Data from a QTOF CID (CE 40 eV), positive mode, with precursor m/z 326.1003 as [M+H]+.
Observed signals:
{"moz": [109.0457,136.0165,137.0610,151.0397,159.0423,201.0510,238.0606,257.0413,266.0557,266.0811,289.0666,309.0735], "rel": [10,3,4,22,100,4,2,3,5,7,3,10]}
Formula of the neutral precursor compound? C16H14F3NO3. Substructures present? amide; methoxy; benzene ring; trifluoromethyl. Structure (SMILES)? COc1cccc(C(N)=O)c1OCc1cccc(C(F)(F)F)c1.
